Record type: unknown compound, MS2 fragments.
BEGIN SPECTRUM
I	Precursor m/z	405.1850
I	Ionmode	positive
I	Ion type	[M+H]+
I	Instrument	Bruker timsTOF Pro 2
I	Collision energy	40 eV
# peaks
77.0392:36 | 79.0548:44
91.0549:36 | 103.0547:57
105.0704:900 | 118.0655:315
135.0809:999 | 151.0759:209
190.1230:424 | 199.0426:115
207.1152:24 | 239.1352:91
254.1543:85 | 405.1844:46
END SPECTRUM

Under [M+H]+, neutral M equals 405.1850 - 1.0073 = 404.1777 Da.
Of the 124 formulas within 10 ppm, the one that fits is C21H28N2O4S (+1.8 ppm, RDBE 9).
Explained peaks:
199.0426 C9H11O3S+, loss of C12H18N2O
190.1230 C12H16NO+, loss of C9H13NO3S
135.0809 C9H11O+, loss of C12H18N2O3S
118.0655 C8H8N+, loss of C13H21NO4S
105.0704 C8H9+, loss of C13H20N2O4S
103.0547 C8H7+, loss of C13H22N2O4S
91.0549 C7H7+, loss of C14H22N2O4S; benzyl/tropylium
79.0548 C6H7+, loss of C15H22N2O4S
77.0392 C6H5+, loss of C15H24N2O4S; phenyl
For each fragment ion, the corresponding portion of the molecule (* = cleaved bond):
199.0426 *S(=O)(=O)c1c(C)cc(OC)cc1C
190.1230 *Cc1ccccc1CN1CCC(O)C1
135.0809 *c1c(C)cc(OC)cc1C
118.0655 *Cc1ccccc1CN*
Assigned: N-({2-[(3-hydroxypyrrolidin-1-yl)methyl]phenyl}methyl)-4-methoxy-2,6-dimethylbenzene-1-sulfonamide / C21H28N2O4S / c1cccc(CNS(=O)(=O)c2c(C)cc(OC)cc2C)c1CN1CCC(O)C1
